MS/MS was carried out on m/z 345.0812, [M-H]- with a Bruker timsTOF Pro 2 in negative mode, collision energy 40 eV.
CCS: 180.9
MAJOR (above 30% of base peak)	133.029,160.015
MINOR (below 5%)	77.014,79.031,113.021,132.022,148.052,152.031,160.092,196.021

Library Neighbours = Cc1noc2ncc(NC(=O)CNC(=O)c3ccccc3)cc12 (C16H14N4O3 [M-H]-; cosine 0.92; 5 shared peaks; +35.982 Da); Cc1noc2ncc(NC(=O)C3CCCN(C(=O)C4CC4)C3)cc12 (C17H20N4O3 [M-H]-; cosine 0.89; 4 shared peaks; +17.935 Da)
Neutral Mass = 346.0877
Formula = C16H12F2N4O3
Smiles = c12cc(NC(=O)CNC(=O)c3cc(F)cc(F)c3)cnc1onc2C
